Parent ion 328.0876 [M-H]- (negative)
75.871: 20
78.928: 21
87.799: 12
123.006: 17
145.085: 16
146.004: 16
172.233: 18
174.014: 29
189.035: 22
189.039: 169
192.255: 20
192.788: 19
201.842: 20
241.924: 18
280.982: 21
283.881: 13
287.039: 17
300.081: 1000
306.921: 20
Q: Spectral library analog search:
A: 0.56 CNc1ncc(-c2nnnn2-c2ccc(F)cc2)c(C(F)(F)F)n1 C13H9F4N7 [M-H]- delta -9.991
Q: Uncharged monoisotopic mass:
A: 329.0946
Q: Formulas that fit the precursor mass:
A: C15H15N5O2S (+0.7 ppm), C9H18Cl2FN7O (+4.5 ppm), C15H12FN5O3 (+7.5 ppm), C10H21FN3O4PS (-7.8 ppm); 61 CHNOPSFCl formulas within 10 ppm
Q: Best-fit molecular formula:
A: C15H15N5O2S
Q: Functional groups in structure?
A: amide, methoxy, benzene ring, thiophene
Q: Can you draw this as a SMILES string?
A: COc1ccc(-c2csc(CNC(=O)Cn3cnnn3)c2)cc1
Q: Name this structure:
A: N-{[4-(4-methoxyphenyl)thiophen-2-yl]methyl}-2-(1H-1,2,3,4-tetrazol-1-yl)acetamide
Q: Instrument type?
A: Bruker timsTOF Pro 2
Q: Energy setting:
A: 20/40/60 eV combined
Q: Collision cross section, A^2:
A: 192.1
